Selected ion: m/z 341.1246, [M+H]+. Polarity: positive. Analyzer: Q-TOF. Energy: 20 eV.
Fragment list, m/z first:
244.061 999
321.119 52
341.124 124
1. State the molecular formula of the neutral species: C15H18F2N4OS
2. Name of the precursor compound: 1-{[(2S)-1-[2-(difluoromethyl)thiophene-3-carbonyl]pyrrolidin-2-yl]methyl}-3,5-dimethyl-1H-1,2,4-triazole
3. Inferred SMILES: Cc1nc(C)n(CC2CCCN2C(=O)c2ccsc2C(F)F)n1
